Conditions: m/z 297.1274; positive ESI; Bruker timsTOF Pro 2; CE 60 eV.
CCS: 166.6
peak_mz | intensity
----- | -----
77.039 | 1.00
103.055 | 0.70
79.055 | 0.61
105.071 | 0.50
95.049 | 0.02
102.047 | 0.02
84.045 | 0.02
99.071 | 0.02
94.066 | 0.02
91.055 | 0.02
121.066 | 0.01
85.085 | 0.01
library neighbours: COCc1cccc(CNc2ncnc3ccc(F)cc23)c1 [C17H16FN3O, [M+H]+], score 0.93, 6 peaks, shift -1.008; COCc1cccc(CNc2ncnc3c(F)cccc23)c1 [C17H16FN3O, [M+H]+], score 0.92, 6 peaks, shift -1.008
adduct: [M+H]+
candidate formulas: C11H21FN2O4S (-1.6 ppm), C14H20N2O3S (+2.2 ppm), C13H22ClFO4 (+3.6 ppm); 32 CHNOPSFCl formulas within 10 ppm
formula: C14H20N2O3S
groups: lactam, sulfonamide, benzene ring
smiles: CCc1ccccc1S(=O)(=O)NC1CCNC(=O)CC1
name: 2-ethyl-N-(7-oxoazepan-4-yl)benzene-1-sulfonamide
